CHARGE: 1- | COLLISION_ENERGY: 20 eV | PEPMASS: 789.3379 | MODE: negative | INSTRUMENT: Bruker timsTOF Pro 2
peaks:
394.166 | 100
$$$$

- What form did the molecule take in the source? [2M-H]-
- exact_mass_neutral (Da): 395.1733
- What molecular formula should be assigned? C23H25NO5
